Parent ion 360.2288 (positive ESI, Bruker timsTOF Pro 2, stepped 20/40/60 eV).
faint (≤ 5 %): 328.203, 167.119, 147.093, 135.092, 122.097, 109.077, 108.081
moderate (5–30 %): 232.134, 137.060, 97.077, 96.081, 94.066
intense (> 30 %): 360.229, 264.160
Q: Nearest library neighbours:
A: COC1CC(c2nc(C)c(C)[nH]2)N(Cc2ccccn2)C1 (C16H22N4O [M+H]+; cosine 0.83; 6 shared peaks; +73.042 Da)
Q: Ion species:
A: [M+H]+
Q: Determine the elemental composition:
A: C20H29N3O3
Q: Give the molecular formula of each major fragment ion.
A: 264.160 C15H22NO3+, 232.134 C14H18NO2+, 147.093 C9H11N2+, 137.060 C8H9O2+, 97.077 C5H9N2+, 96.081 C6H10N+, 94.066 C6H8N+
Q: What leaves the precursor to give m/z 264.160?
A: C5H8N2
Q: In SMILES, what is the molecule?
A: Cc1[nH]c(C2CC(OC)CN2CCOc2ccccc2OCC)nc1C
